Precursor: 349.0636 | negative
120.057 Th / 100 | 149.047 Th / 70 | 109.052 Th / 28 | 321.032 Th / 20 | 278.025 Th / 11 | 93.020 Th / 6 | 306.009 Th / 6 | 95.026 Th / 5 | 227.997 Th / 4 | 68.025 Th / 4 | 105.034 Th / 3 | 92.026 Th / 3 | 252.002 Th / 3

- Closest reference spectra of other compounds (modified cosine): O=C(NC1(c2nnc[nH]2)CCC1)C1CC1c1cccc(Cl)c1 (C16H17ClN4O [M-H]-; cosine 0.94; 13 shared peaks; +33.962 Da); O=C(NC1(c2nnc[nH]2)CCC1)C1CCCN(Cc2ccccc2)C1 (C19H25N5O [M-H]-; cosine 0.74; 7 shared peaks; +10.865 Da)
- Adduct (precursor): [M-H]-
- What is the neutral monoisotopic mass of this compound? 350.0701
- Which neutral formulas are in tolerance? C16H16Cl2N4O (+2.2 ppm), C10H17ClF2N2O7 (+4.7 ppm), C11H12F2N4O7 (+9.9 ppm); 133 CHNOPSFCl formulas within 10 ppm
- Which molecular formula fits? C16H16Cl2N4O
- Determine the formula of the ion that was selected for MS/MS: C16H15Cl2N4O-
- What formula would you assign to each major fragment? 321.032 C14H11Cl2N4O-, 149.047 C6H5N4O-, 120.057 C6H6N3-, 109.052 C4H5N4-, 93.020 C3HN4-
- Which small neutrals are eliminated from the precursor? C2H4 (ethylene) to 321.032
- Annotation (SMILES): O=C(NC1(c2nnc[nH]2)CCC1)C1CC1c1ccc(Cl)c(Cl)c1
- MS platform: Bruker timsTOF Pro 2
- Which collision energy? 40 eV
- CCS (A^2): 189.3
